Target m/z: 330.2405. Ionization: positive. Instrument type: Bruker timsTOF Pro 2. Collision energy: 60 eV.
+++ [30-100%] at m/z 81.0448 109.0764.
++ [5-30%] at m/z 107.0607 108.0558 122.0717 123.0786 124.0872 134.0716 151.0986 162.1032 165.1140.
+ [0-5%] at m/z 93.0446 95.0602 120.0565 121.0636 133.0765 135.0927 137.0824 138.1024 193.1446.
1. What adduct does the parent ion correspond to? [M+H]+
2. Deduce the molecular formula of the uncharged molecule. C17H27N7
3. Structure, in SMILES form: CCn1cc(CN2CCCN(c3ccnc(N(C)C)n3)CC2)cn1
4. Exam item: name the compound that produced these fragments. 4-{4-[(1-ethyl-1H-pyrazol-4-yl)methyl]-1,4-diazepan-1-yl}-N,N-dimethylpyrimidin-2-amine
